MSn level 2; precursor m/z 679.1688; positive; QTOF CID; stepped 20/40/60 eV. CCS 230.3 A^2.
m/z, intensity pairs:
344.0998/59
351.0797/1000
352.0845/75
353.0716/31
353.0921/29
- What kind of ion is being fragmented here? [2M+Na]+
- Composition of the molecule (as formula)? C14H17FN2O4S
- Calculated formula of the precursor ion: C28H34F2N4NaO8S2+
